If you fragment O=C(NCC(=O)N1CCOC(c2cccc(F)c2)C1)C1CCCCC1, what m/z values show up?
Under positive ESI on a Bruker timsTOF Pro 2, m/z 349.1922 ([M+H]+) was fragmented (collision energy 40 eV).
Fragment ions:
83.0858	90	C6H11+
111.0808	28	C7H11O+
112.1124	16	C7H14N+
123.0603	7	C8H8F+
138.0715	12	C8H9FN+
147.0607	7	C10H8F+
164.0875	17	C10H11FN+
182.0985	100	C10H13FNO+
